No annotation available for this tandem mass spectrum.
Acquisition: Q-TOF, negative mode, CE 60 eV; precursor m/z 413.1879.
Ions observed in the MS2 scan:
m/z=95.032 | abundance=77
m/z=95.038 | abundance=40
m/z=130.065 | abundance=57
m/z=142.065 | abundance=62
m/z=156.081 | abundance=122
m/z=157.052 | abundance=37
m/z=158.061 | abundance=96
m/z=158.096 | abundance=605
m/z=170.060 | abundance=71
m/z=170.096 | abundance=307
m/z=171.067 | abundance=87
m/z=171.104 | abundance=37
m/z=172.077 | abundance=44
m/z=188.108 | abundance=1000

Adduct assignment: [M+HCOO]-
Determine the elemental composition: C22H25FN2O2
Best-matching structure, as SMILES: CC(C(=O)NCc1ccccc1F)N1CC2(CCOCC2)c2ccccc21
